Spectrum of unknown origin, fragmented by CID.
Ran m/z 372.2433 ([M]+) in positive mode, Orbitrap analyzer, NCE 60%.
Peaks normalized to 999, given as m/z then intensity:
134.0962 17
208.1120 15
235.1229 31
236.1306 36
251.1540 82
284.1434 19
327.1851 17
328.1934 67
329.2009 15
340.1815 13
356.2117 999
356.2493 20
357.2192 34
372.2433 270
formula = C25H30N3+
groups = aniline nitrogen; benzene ring
smiles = CN(C)c1ccc(C(=C2C=CC(=[N+](C)C)C=C2)c2ccc(N(C)C)cc2)cc1
name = Gentian violet cation
